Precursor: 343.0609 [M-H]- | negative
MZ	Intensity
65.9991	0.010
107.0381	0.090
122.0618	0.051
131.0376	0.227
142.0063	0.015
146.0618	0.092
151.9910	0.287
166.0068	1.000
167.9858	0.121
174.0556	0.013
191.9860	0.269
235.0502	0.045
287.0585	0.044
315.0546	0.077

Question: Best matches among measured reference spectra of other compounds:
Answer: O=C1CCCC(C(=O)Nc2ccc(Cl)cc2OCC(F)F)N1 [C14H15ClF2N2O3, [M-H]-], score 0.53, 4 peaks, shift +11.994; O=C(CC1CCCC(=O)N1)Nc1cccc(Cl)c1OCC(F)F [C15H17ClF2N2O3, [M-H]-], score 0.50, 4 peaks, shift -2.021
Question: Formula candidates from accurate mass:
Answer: C16H13ClN4O3 (+1.6 ppm), C22H13FOS (+3.1 ppm), C9H17F5N2O2S2 (+8.8 ppm), C22H10F2O2 (+9.6 ppm), C13H14ClF5N2O (-9.6 ppm); 117 CHNOPSFCl formulas within 10 ppm
Question: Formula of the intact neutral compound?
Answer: C16H13ClN4O3
Question: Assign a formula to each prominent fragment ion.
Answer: 167.9858 C7H3ClNO2-; 151.9910 C7H3ClNO-
Question: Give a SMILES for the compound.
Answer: c1c(C(=O)Nc2cccc(Cl)c2O)nnn1-c1cccc(OC)c1
Question: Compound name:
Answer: N-(3-chloro-2-hydroxyphenyl)-1-(3-methoxyphenyl)-1H-1,2,3-triazole-4-carboxamide
Question: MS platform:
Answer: Bruker timsTOF Pro 2
Question: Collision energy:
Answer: stepped 20/40/60 eV
Question: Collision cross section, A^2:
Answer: 185.6
